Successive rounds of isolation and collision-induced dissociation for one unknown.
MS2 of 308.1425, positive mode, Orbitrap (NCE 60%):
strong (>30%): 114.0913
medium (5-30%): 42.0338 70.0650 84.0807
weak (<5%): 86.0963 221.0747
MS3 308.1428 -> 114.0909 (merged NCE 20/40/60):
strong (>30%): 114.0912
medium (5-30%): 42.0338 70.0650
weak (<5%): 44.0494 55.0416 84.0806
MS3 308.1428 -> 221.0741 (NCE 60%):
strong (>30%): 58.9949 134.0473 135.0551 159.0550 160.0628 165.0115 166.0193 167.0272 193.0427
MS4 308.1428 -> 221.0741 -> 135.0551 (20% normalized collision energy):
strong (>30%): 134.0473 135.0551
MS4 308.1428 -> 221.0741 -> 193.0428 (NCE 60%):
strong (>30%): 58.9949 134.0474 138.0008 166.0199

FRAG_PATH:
C15H22N3O2S+ -(C9H10N2OS)-> C6H12NO+
C15H22N3O2S+ -(C4H9NO)-> C11H13N2OS+ -(C4H6S)-> C7H7N2O+
C15H22N3O2S+ -(C4H9NO)-> C11H13N2OS+ -(C2H4)-> C9H9N2OS+
Give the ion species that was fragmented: [M+H]+. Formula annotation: C15H21N3O2S. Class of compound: Organoheterocyclic compounds > Benzimidazoles. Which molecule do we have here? Fabomotizole. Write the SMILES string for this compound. CCOc1ccc2nc(SCCN3CCOCC3)[nH]c2c1.
